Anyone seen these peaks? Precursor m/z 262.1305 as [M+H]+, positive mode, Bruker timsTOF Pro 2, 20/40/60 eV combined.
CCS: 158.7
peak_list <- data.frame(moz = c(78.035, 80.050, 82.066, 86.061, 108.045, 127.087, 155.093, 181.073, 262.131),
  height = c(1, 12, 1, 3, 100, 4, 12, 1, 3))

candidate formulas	C12H15N5O2 (+2.5 ppm), C12H23NOS2 (+4.3 ppm), C11H20ClN3O2 (-4.5 ppm), C6H17F2N5O4 (-6.3 ppm); 11 CHNOPSFCl formulas within 10 ppm
formula	C12H15N5O2
smiles	c1cnnn1C1COCC1NC(=O)c1[nH]ccc1C
